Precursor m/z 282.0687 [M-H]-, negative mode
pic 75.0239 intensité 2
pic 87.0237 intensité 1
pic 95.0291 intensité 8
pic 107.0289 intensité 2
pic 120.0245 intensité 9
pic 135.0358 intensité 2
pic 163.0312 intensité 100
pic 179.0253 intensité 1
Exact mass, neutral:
283.0757
Formula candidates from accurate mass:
C7H12ClF2N7O (-0.1 ppm), C15H10FN3O2 (+1.0 ppm), C7H17N5O3S2 (-4.6 ppm), C14H15ClFNO2 (-5.5 ppm), C7H15ClFN7S (-7.9 ppm); 34 CHNOPSFCl formulas within 10 ppm
Neutral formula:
C15H10FN3O2
Which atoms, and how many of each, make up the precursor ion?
C15H9FN3O2-
Fragment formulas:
120.0245 C7H3FN-, 95.0291 C6H4F-
Can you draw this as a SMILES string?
C(=O)(Nc1nonc1-c1ccccc1)c1cccc(F)c1
MS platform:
Bruker timsTOF Pro 2
CE:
40 eV
CCS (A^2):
160.6
